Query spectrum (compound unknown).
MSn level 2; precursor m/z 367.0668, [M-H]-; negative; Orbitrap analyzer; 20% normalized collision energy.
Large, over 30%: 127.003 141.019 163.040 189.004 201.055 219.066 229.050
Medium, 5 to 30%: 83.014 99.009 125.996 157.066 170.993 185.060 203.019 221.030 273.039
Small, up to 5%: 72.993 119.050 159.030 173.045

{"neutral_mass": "368.0743", "diagnostic_ions": "163.040 = coumarate", "formula": "C16H16O10", "rdbe": "9", "class": "Cinnamic acids and derivatives / Hydroxycinnamic acids and derivatives", "smiles": "COC(=O)C(O)(CC(=O)O)C(OC(=O)C=Cc1ccc(O)cc1)C(=O)O"}
